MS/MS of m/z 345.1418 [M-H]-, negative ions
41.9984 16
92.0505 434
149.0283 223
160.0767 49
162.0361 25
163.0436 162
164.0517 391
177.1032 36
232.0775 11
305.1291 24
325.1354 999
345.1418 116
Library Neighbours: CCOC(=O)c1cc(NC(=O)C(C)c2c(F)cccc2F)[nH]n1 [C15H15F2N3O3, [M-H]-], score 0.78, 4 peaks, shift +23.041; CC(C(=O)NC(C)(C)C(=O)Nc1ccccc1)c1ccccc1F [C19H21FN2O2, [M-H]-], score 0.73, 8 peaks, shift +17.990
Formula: C19H20F2N2O2
Fragments: 325.1354 C19H18FN2O2-; 177.1032 C10H13N2O-; 164.0517 C9H7FNO-; 163.0436 C9H6FNO-; 160.0767 C10H10NO-; 149.0283 C8H4FNO-; 92.0505 C6H6N-
Neutral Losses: FH (hydrogen fluoride) to 325.1354
Rdbe: 10
Smiles: CC(C(=O)NC(C)(C)C(=O)Nc1ccccc1)c1c(F)cccc1F
Name: 2-(2,6-difluorophenyl)-N-[1-methyl-1-(phenylcarbamoyl)ethyl]propanamide
Instrument: Orbitrap ID-X, MSn scans merged into one pseudo-MS2
Collision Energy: stepped or merged NCE 15/20/40/60
